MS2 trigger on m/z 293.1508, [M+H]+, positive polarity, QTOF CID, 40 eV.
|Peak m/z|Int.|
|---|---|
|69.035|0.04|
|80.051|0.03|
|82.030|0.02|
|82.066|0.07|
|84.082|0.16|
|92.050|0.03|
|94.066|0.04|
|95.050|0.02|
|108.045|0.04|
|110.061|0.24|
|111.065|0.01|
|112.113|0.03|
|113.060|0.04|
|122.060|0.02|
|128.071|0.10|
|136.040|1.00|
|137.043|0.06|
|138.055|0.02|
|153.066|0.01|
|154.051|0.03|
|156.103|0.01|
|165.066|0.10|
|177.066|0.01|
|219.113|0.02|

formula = C15H20N2O4
fragments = 165.066 C8H9N2O2+, 136.040 C7H6NO2+, 128.071 C6H10NO2+, 110.061 C6H8NO+, 108.045 C6H6NO+, 94.066 C6H8N+, 84.082 C5H10N+, 82.066 C5H8N+
groups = ester, amide, piperidine
smiles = CCOC(=O)C1CCN(C(=O)c2cc(C3CC3)on2)CC1
